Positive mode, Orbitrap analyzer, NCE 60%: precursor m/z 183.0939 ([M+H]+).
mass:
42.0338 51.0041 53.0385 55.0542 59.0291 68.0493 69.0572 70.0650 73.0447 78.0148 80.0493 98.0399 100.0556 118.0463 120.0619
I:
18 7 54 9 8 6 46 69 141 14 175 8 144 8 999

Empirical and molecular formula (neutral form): C6H12F2N2O2. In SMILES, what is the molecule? NCCCC(N)(C(=O)O)C(F)F. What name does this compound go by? Eflornithine.
